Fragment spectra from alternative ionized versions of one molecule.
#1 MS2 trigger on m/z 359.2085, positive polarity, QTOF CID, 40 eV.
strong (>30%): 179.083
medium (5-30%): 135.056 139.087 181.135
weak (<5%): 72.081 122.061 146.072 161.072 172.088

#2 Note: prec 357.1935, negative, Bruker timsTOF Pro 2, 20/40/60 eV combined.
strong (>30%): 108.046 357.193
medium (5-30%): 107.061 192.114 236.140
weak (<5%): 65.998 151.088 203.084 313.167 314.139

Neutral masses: 358.2012 from 359.2085 as [M+H]+; 358.2008 from 357.1935 as [M-H]-.
Top-ranked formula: C19H26N4O3. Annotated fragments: from the [M-H]- precursor, 236.140 C12H18N3O2-, 192.114 C10H14N3O-, 108.046 C6H6NO-, 107.061 C6H7N2-, 65.998 C3NO-. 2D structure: CC1Cc2c(C(=O)N(Cc3cc(C4CC4)on3)C(C)C)n[nH]c2C(C)O1.
